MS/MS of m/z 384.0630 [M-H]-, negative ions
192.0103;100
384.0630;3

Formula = C16H14F3N3O3S
Smiles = Cc1cc(CNC(=O)CC2Sc3ccc(C(F)(F)F)cc3NC2=O)on1
Instrument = Bruker timsTOF Pro 2
Collision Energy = 20 eV
Ccs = 251.2
